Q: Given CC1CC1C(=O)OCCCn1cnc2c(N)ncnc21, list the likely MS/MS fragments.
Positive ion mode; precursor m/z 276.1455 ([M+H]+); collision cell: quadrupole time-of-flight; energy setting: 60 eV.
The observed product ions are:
big peaks, 30-100%: 83.050 [C5H7O+] / 119.036 [C5H3N4+] / 136.063 [C5H6N5+] / 148.063 [C6H6N5+]. mid-size peaks, 5-30%: 92.025 / 94.040 / 108.043 / 109.051 / 121.051 [C5H5N4+] / 122.072 / 131.036 [C6H3N4+] / 132.056 [C7H6N3+] / 135.055 / 159.067 [C8H7N4+] / 176.093 [C8H10N5+]. small peaks, 0-5%: 82.041 / 95.048 [C6H7O+] / 104.025 [C5H2N3+] / 105.046 / 149.083 [C7H9N4+].
